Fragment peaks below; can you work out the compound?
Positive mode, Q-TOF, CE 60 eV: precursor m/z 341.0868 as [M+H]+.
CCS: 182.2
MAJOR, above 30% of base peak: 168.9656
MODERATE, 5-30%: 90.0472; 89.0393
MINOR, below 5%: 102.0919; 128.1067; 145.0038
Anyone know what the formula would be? C15H21BrN2O2. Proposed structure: CC(C)(C)C(=O)NCCC(=O)NCc1ccc(Br)cc1.
